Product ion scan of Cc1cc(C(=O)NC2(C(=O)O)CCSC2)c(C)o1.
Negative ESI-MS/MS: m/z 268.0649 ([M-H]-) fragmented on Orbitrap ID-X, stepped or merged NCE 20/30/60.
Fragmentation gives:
41.998:5[CNO-] 57.034:4[C3H5O-] 95.050:12[C6H7O-] 120.045:7[C7H6NO-] 136.077:14[C8H10NO-] 178.087:100[C10H12NO2-] 224.075:3[C11H14NO2S-] 268.064:9[C12H14NO4S-]
